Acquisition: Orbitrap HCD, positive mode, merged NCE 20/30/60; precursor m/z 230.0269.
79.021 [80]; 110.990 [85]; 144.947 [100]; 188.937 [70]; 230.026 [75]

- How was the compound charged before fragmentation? [M+H-H2O]+
- Suggest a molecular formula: C12H9NO3S
- Candidate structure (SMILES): O=C(O)c1cccc(NC(=O)c2cccs2)c1
